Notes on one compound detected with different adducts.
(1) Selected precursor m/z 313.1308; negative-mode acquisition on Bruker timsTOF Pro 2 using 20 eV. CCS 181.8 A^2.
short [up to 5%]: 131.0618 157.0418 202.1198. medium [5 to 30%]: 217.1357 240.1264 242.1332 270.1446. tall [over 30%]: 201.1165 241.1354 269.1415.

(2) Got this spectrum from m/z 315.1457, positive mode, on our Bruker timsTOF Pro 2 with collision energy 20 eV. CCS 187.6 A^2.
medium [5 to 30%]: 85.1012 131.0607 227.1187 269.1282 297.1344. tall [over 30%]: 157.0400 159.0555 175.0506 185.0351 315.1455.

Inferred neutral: 314.1381 from 313.1308 as [M-H]-; 314.1384 from 315.1457 as [M+H]+
Neutral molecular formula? C16H18N4O3. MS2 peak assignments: from the [M-H]- precursor, 269.1415 C15H17N4O-, 201.1165 C11H13N4-, 157.0418 C9H5N2O-. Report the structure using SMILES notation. CC(CC(=O)Nc1ccc(-n2cc(C(=O)O)nn2)cc1)C1CC1.
